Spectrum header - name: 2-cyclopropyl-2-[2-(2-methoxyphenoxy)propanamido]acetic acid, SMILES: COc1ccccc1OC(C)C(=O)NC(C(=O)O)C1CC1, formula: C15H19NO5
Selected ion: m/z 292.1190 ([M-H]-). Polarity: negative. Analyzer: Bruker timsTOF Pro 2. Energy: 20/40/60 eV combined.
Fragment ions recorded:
#m/e	rel_int	ion
108.022	100	C6H4O2-
114.056	3	C5H8NO2-
123.045	54	C7H7O2-
124.040	3	C6H6NO2-
124.076	4	C7H10NO-
168.066	27	C8H10NO3-
176.108	4	C11H14NO-
220.098	3	C12H14NO3-
292.119	40	C15H18NO5-
Collision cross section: 170.0
